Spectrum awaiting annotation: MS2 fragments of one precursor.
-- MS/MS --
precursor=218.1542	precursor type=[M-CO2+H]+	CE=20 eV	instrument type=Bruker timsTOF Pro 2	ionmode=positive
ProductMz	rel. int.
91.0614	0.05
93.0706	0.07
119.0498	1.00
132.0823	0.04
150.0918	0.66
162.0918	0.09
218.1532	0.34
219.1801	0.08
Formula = C15H19NO3
Groups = amide, benzene ring
Smiles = CCC1(CNC(=O)c2cccc3c2OCCO3)CC1
